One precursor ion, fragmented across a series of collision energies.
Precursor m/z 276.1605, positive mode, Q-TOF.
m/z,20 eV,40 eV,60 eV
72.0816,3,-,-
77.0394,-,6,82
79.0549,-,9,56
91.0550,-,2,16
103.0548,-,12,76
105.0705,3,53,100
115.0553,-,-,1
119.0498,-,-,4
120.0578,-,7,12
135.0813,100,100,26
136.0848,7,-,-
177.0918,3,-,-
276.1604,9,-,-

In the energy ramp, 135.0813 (C9H11O+) starts as the base peak and 105.0705 (C8H9+) ends as it.
adduct	[M+H-NH3]+
fragments	135.0813 C9H11O+; 120.0578 C8H8O+; 105.0705 C8H9+; 103.0548 C8H7+; 91.0550 C7H7+; 79.0549 C6H7+; 77.0394 C6H5+
formula	C16H24N2O3
smiles	COc1ccccc1C(C)CC(=O)N(CC(N)=O)C(C)C
